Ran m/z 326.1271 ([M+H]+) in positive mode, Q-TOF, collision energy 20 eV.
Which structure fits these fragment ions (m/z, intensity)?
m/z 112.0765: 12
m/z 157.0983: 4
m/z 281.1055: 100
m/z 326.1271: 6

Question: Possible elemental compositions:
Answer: C8H20ClN9OS (-0.6 ppm), C15H20ClN3O3 (+1.6 ppm), C13H22ClF2N3S (+2.2 ppm), C13H25ClNO4P (-3.5 ppm), C21H15N3O (-5.2 ppm); 46 CHNOPSFCl formulas within 10 ppm
Question: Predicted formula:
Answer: C15H20ClN3O3
Question: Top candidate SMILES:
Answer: CC1OCCN(CC(=O)NCc2cccc(Cl)c2)C1C(N)=O
